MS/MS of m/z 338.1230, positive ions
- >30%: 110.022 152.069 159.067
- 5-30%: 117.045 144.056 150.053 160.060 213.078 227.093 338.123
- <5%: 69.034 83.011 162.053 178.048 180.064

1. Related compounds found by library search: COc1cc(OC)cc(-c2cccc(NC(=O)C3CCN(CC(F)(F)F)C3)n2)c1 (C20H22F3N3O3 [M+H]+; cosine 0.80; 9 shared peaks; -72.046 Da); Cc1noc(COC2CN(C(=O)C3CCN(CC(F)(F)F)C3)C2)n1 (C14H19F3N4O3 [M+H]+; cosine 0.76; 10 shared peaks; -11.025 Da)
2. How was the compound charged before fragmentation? [M+H]+
3. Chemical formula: C15H14F3N5O
4. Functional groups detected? tertiary amine, pyridine, pyrrolidine, trifluoromethyl
5. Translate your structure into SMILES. FC(F)(F)CN1CCC(c2nc(-c3nccc4[nH]ccc34)no2)C1
6. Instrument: Bruker timsTOF Pro 2
7. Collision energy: 40 eV
8. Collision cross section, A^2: 173.9
